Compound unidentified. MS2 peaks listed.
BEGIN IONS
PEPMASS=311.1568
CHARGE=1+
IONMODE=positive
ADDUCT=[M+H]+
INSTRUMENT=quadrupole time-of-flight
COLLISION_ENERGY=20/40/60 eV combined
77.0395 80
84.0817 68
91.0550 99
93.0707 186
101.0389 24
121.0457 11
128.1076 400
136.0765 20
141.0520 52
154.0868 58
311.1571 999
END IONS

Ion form [M+H]+; neutral M computed as 311.1568 - 1.0073 = 310.1495.
Accurate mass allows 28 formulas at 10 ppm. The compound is C16H20F2N2O2 (+0.8 ppm, 7 rings plus double bonds).
How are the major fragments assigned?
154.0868 C8H12NO2+, loss of C8H9F2N
141.0520 C8H7F2+, loss of C8H14N2O2
128.1076 C7H14NO+, loss of C9H7F2NO
84.0817 C5H10N+, loss of C11H11F2NO2; tetrahydropyridinium (piperidine type)
Record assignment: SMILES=O=C(NCCc1ccc(F)c(F)c1)N1C2CCC1CC(O)C2; formula=C16H20F2N2O2
